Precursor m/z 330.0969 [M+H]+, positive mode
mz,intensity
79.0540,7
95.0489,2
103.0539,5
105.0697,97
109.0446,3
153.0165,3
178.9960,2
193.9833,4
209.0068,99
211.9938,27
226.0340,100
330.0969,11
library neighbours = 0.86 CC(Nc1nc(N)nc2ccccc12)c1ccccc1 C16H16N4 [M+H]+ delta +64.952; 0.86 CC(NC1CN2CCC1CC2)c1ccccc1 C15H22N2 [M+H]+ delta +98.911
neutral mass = 329.0886
formula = C18H16FNO2S
precursor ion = C18H17FNO2S+
smiles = COc1c(C(=O)NC(C)c2ccccc2)sc2cccc(F)c12
instrument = Orbitrap ID-X
collision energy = stepped or merged NCE 20/30/60
